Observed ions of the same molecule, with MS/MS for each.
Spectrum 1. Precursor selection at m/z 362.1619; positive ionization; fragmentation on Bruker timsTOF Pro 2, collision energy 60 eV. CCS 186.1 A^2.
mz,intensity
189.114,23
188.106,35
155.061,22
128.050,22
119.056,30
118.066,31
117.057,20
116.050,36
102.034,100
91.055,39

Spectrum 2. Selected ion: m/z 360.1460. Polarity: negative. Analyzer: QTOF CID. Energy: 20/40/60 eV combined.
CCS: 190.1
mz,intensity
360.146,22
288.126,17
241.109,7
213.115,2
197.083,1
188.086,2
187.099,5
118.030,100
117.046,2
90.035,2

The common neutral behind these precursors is 361.1546 from 362.1619 as [M+H]+; 361.1533 from 360.1460 as [M-H]-.
FORMULA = C20H19N5O2
FRAGMENTS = from the [M+H]+ precursor, 189.114 C10H13N4+, 118.066 C8H8N+, 116.050 C8H6N+, 102.034 C7H4N+, 91.055 C7H7+
SMILES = CCc1n[nH]c(-c2ccccc2NC(=O)C(C)Oc2ccc(C#N)cc2)n1
NAME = 2-(4-cyanophenoxy)-N-[2-(3-ethyl-1H-1,2,4-triazol-5-yl)phenyl]propanamide
